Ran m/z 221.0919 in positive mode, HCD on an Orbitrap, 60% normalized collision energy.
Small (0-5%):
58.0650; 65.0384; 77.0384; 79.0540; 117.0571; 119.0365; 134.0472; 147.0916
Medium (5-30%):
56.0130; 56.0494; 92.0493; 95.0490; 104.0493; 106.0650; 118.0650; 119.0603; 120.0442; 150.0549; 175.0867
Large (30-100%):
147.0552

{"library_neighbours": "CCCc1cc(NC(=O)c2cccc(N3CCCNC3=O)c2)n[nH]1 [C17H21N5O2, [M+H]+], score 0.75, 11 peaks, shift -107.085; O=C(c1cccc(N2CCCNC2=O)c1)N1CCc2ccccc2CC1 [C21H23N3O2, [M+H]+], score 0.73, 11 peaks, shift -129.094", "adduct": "[M+H]+", "formula": "C11H12N2O3", "groups": "carboxylic acid; urea; benzene ring", "smiles": "O=C(O)c1cccc(N2CCCNC2=O)c1"}
